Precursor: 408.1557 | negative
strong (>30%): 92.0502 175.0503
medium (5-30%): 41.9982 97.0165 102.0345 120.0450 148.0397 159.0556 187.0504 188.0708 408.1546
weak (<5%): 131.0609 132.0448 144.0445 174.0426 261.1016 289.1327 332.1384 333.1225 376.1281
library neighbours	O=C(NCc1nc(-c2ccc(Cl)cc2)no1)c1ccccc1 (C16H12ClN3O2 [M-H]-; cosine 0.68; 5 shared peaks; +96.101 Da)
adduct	[M-H]-
candidate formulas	C22H23N3O5 (-1.9 ppm), C15H28FN5O3S2 (+3.0 ppm), C14H31Cl2F2N5S (-3.8 ppm); 62 CHNOPSFCl formulas within 5 ppm
formula	C22H23N3O5
fragments	175.0503 C9H7N2O2-; 148.0397 C8H6NO2-; 92.0502 C6H6N-
smiles	c1(CC(NC(=O)CCC2NC(=O)c3ccccc3NC2=O)C(=O)OC)ccccc1
instrument	Orbitrap ID-X, MSn scans merged into one pseudo-MS2
collision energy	merged NCE 20/30/40/60
